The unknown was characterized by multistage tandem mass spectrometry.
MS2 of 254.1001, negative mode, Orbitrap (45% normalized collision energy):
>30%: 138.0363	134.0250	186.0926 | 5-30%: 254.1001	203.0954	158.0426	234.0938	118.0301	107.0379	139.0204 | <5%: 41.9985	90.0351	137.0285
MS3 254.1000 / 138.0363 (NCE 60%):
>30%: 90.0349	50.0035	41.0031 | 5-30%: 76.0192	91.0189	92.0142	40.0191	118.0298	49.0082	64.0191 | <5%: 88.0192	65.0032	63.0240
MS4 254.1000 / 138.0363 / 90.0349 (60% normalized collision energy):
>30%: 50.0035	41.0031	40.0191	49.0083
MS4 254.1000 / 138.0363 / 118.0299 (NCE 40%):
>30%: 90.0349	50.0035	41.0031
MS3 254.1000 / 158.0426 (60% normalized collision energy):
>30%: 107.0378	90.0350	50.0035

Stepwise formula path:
C13H14F2NO2-, minus C6H9FO gives C7H5FNO-, minus CHFO gives C6H4N-
C13H14F2NO2-, minus C6H9FO gives C7H5FNO-, minus FH gives C7H4NO-
C13H14F2NO2-, minus C6H8O gives C7H6F2NO-
Adduct	[M-H]-
Formula	C13H15F2NO2
Smiles	FC(F)Oc1ccc(NC(=O)C2CCCC2)cc1
